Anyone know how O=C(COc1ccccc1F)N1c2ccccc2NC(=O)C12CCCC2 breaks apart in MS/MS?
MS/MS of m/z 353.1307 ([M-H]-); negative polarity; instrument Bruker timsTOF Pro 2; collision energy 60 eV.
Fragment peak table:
91.018, 3 (C6H3O-)
111.025, 100 (C6H4FO-)
117.047, 22
145.041, 2
180.069, 7
183.096, 4
